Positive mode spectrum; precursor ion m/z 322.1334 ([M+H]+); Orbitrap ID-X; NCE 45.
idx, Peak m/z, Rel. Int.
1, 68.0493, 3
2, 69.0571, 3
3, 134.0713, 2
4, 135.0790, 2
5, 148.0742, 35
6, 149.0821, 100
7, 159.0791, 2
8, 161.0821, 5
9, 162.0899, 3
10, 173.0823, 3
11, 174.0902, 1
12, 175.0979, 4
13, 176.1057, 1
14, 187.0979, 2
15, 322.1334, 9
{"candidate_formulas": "C12H13F2N9 (-0.2 ppm), C8H18F3N5O5 (+0.4 ppm), C14H19N5O2S (+0.6 ppm), C9H19F4N5OS (+4.6 ppm); 22 CHNOPSFCl formulas within 5 ppm", "formula": "C14H19N5O2S", "groups": "sulfonamide; piperazine; pyrazole", "smiles": "Cc1cc2c(N3CCN(S(=O)(=O)C4CC4)CC3)nccn2n1"}
